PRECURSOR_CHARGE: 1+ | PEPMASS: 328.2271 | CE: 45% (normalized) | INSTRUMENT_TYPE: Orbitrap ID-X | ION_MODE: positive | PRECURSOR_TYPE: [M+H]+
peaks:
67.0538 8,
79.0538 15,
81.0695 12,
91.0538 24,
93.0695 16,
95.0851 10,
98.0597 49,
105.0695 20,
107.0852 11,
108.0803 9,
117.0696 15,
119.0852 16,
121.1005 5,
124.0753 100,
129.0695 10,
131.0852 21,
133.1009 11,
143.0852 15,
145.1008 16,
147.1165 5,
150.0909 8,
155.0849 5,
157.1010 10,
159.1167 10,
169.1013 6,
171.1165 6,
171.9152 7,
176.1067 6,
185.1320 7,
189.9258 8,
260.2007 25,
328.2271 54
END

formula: C21H29NO2
groups: alcohol; alkyne; steroid-type tetracycle
smiles: C#CC1(O)CCC2C3CCC4=CC(=NO)CCC4C3CCC21CC
name: Norelgestromin
